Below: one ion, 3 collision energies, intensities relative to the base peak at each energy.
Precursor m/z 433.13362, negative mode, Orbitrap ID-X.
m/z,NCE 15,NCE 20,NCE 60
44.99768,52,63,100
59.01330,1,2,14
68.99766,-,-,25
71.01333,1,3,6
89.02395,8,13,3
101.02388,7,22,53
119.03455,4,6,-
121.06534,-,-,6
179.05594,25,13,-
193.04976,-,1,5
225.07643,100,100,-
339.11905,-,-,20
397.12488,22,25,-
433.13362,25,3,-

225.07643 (C11H13O5-) rules the low-energy spectrum, and 44.99768 (CHO2-) rules the high-energy one.
Q: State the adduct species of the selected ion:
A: [M+HCOO]-
Q: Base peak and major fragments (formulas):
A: 225.07643 C11H13O5-, 179.05594 C6H11O6-, 101.02388 C4H5O3-, 89.02395 C3H5O3-, 68.99766 C3HO2-, 59.01330 C2H3O2-, 44.99768 CHO2-
Q: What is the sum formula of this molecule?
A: C17H24O10
Q: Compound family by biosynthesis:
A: Terpenoids > Monoterpenoids
Q: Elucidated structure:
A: COC(=O)C1=COC(OC2OC(CO)C(O)C(O)C2O)C2C(C)CC(=O)C12
Q: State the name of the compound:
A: Verbenalin
